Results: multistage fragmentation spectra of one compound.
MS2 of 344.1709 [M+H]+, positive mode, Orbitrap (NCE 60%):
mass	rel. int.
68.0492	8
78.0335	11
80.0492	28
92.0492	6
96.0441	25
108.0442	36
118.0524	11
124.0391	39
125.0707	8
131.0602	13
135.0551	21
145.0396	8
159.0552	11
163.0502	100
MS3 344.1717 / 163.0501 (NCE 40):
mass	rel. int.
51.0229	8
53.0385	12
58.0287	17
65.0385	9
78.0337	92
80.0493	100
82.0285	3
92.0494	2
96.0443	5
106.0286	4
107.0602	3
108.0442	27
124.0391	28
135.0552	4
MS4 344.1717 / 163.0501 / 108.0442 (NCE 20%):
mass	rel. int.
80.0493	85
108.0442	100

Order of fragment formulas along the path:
C17H22N5O3+, minus C9H15N3O gives C8H7N2O2+, minus C2HNO gives C6H6NO+
1. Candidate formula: C17H21N5O3
2. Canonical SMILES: CNC(=O)c1ccc(C(=O)N2CCN(Cc3cc(C)no3)CC2)cn1
